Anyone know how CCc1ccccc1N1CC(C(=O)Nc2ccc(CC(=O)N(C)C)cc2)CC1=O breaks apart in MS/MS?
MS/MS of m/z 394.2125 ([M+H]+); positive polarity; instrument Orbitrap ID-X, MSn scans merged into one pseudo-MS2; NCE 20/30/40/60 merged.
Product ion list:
134.0964:100
261.1235:87
119.0730:75
106.0651:39
118.0651:36
233.1286:25
46.0652:25
394.2125:24
179.1180:23
91.0542:20
188.0707:14
160.0757:12
72.0443:7
55.0178:5
104.0494:4
65.0385:4
